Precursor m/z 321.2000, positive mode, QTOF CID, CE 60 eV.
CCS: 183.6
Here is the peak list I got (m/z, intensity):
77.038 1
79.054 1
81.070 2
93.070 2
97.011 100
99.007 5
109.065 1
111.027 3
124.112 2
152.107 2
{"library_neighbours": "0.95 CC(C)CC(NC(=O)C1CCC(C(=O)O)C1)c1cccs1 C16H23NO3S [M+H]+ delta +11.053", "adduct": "[M+H]+", "formula": "C18H28N2OS", "fragments": "97.011 C5H5S+", "smiles": "CC(C)CC(NC(=O)CC1CC2CCC(C1)N2)c1cccs1"}
